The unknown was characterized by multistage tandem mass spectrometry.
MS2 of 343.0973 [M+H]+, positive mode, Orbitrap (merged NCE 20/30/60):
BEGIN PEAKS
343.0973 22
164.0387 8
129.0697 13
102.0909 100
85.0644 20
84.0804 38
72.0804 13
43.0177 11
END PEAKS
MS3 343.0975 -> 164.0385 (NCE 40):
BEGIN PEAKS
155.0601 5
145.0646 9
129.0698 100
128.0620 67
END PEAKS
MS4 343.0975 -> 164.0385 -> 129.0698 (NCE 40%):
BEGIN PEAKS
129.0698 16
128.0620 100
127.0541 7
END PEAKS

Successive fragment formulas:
C16H21Cl2N2O2+ -(C6H12ClN2O2)-> C10H9Cl+ -(Cl)-> C10H9+
So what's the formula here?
C16H20Cl2N2O2
Any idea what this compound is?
1-[(2R,3R)-2-methyloxolan-3-yl]-3-[(1r,3r)-3-(3,4-dichlorophenyl)cyclobutyl]urea
Assigned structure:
CC1OCCC1NC(=O)NC1CC(c2ccc(Cl)c(Cl)c2)C1
